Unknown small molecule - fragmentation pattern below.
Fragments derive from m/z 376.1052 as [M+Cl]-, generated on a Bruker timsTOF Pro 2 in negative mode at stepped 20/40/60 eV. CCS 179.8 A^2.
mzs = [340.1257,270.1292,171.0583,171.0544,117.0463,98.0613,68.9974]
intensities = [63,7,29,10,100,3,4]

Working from [M+Cl]-: M = 376.1052 - 34.9694 = 341.1358 Da.
Mass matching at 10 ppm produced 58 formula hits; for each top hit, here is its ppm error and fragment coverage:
C11H16FN9O3 -0.6 ppm, 100%
C16H18F3N3O2 +2.0 ppm, 100%
C12H20N7O3P -2.1 ppm, 100%
C14H23F3NO3P -2.8 ppm, 100%
Same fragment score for C16H18F3N3O2 and C11H16FN9O3; reported formula C16H18F3N3O2 (error +2.0 ppm, RDBE 8).
Formulas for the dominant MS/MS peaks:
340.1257 C16H17F3N3O2-, loss of hydrogen chloride (ClH)
171.0544 C10H7N2O-, loss of C6H11ClF3NO
117.0463 C7H5N2-, loss of C9H13ClF3NO2
Suggested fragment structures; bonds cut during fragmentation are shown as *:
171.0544 *CCC(=O)Nc1ccc(C#N)cc1
117.0463 *Nc1ccc(C#N)cc1
Structure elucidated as N#Cc1ccc(NC(=O)CCN2CCCC2C(O)C(F)(F)F)cc1; its formula is C16H18F3N3O2.
